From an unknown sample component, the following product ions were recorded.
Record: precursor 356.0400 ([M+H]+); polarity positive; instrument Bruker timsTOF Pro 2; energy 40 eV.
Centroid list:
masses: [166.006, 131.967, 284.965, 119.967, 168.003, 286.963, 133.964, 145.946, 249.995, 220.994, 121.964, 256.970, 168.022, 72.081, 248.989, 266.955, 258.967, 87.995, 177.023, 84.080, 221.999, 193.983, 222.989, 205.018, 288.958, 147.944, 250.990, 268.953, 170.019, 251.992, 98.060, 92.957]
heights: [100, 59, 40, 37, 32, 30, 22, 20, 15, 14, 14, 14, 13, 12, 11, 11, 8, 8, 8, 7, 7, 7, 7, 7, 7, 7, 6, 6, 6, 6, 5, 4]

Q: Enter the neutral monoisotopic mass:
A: 355.0313
Q: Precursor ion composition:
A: C15H16Cl2N3OS+
Q: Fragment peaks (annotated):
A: 284.965 C11H7Cl2N2OS+; 166.006 C8H5ClNO+; 131.967 C4H3ClNS+
Q: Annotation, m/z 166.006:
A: C8H5ClNO+
Q: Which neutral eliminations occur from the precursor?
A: C4H9N (pyrrolidine) to 284.965
Q: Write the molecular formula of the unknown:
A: C15H15Cl2N3OS
Q: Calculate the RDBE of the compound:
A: 9
Q: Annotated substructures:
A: amide; aniline nitrogen; benzene ring; pyrrolidine; thiazole; aryl chloride
Q: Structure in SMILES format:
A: O=C(c1cc(Cl)ccc1NCc1ncc(Cl)s1)N1CCCC1
